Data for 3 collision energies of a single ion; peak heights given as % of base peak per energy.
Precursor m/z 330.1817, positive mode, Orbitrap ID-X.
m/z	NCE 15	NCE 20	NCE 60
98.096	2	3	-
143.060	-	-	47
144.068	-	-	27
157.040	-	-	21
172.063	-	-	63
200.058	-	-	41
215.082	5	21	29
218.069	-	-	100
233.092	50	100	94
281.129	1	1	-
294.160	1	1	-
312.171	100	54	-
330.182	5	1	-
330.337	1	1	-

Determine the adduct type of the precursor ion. [M+H]+. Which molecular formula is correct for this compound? C18H23N3O3. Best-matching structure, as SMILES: COc1ccc(C)cc1-n1ccc(C(=O)N(C)CC(O)C2CC2)n1.
